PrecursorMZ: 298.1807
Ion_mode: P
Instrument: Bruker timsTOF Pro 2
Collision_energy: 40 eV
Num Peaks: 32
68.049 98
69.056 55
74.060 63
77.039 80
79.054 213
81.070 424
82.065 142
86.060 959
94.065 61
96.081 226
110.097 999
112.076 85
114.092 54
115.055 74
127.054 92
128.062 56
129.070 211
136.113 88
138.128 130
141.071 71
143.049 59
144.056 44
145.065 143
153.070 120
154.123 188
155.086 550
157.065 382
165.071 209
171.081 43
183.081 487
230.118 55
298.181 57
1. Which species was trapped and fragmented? [M+H]+
2. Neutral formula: C19H23NO2
3. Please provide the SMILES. C(C(O)COc1cccc2ccccc12)N1CCC2CC2C1
4. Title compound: 1-{3-azabicyclo[4.1.0]heptan-3-yl}-3-(naphthalen-1-yloxy)propan-2-ol
